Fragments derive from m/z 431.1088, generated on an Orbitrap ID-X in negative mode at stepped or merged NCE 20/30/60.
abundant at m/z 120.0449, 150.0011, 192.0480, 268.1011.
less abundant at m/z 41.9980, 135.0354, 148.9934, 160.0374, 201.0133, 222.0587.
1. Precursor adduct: [M-H]-
2. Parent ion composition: C21H23N2O4S2-
3. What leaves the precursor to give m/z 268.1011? C8H5NOS
4. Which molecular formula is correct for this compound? C21H24N2O4S2
5. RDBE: 11
6. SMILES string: CCOC(=O)c1c(NC(=S)NC(=O)c2ccccc2)sc2c1CC(C(C)C)OC2
